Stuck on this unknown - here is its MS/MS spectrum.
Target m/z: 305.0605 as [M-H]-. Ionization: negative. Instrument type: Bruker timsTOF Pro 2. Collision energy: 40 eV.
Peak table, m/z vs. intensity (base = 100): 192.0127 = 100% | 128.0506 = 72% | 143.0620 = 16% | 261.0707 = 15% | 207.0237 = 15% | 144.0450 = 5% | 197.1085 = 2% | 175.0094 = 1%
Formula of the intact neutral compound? C14H14N2O4S. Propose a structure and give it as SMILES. O=C(O)C1CCN(S(=O)(=O)c2cccc3cnccc23)C1.
